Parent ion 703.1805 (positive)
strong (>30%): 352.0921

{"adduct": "[2M+H]+", "neutral_mass": "351.0853", "formula": "C16H15F2N3O2S", "instrument": "Bruker timsTOF Pro 2", "collision_energy": "20 eV", "ccs": "227.0"}
